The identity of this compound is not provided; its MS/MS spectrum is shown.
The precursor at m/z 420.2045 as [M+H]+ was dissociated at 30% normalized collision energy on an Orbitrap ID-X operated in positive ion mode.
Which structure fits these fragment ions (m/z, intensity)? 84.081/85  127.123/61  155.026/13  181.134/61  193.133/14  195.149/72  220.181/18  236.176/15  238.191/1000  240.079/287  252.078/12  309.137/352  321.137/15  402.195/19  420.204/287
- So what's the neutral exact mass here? 419.1976
- Write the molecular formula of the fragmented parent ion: C22H31ClN3O3+
- State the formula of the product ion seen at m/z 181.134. C10H17N2O+
- Which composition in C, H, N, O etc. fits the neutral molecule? C22H30ClN3O3
- Substructures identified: amide; lactam; methoxy; tertiary amine; benzene ring; aryl chloride
- Identified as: 3-{4-[2-(3-CHLORO-4-METHOXYPHENYL)ACETYL]-1,4-DIAZEPAN-1-YL}-1-(CYCLOPROPYLMETHYL)PYRROLIDIN-2-ONE
- Structure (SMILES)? COc1ccc(CC(=O)N2CCCN(C3CCN(CC4CC4)C3=O)CC2)cc1Cl
